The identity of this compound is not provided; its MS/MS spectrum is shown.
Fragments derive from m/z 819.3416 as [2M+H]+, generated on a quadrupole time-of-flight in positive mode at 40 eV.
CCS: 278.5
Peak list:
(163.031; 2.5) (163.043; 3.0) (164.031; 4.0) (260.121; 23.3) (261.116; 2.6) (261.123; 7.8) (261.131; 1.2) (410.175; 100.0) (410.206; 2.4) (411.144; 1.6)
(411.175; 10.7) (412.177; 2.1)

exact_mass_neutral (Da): 409.1663
Which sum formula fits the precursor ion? C40H41F2N14O4+
Deduce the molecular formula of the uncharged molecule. C20H20FN7O2
Notes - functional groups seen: amide, benzene ring, imidazole, pyrazole, aryl fluoride
Structure, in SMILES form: Cn1cc(-c2nc(C3CCCCCN3C(=O)c3cc(F)cc4[nH]cnc34)no2)cn1
